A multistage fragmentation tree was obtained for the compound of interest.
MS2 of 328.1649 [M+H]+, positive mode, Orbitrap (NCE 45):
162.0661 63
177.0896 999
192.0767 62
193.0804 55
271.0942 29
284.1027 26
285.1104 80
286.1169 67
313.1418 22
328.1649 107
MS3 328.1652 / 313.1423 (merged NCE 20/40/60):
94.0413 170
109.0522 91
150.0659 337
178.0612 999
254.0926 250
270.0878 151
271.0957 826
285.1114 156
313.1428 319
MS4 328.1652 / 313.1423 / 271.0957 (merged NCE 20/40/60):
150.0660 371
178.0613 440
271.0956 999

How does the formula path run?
C18H22N3O3+, minus CH3 gives C17H19N3O3+, minus C3H6 gives C14H13N3O3+
1. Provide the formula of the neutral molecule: C18H21N3O3
2. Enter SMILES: CCCOc1cccc(Oc2cc3c(cc2N)n(C)c(=O)n3C)c1
